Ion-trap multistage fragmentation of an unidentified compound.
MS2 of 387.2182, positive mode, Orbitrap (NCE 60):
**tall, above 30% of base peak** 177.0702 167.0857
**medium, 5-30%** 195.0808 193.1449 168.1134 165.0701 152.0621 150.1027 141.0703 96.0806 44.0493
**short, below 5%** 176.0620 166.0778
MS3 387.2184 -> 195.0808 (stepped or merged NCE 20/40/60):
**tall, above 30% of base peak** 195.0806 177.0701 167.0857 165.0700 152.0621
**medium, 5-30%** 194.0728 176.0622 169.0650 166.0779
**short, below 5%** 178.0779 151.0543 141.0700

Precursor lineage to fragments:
C24H27N4O+ -(C10H16N4)-> C14H11O+
Fragmented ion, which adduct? [M+H]+
Q: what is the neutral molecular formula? C24H26N4O
Any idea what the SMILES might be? c12nnc(C3CCCC3)n1CCN(C(=O)C1CC1c1ccc3ccccc3c1)C2
Name: 3-cyclopentyl-7-[2-(naphthalen-2-yl)cyclopropanecarbonyl]-5H,6H,7H,8H-[1,2,4]triazolo[4,3-a]pyrazine
